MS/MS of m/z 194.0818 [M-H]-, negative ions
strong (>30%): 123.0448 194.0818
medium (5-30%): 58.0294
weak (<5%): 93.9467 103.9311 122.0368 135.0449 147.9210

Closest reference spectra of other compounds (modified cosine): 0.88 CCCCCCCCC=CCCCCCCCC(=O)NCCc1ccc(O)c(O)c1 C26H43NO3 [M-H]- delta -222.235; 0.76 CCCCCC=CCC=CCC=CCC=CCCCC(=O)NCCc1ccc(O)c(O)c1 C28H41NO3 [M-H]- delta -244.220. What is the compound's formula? C10H13NO3. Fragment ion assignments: 135.0449 C8H7O2-, 123.0448 C7H7O2-, 122.0368 C7H6O2-, 58.0294 C2H4NO-. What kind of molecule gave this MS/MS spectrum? Phenols / Benzenediols. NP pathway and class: Alkaloids; Tyrosine alkaloids; Phenylethylamines. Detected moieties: amide; phenol; benzene ring. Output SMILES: C(Cc1ccc(O)c(O)c1)NC(C)=O. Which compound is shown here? N-Acetyldopamine. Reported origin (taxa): Apis mellifera. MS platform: Orbitrap ID-X. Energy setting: NCE 20.
